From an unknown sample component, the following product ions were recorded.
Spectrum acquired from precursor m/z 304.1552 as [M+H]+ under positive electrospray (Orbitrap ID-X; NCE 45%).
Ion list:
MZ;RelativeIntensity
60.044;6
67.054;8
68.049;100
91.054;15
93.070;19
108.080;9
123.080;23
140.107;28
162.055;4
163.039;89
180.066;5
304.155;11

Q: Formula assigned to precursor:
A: C17H22NO4+
Q: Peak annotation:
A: 163.039 C9H7O3+, 140.107 C8H14NO+, 68.049 C4H6N+
Q: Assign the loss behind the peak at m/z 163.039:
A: C8H15NO
Q: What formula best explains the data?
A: C17H21NO4
Q: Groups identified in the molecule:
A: ester; amide; methoxy; benzene ring; piperidine; pyrrolidine
Q: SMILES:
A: COC(=O)c1ccc(C(=O)N2C3CCC2CC(OC)C3)cc1
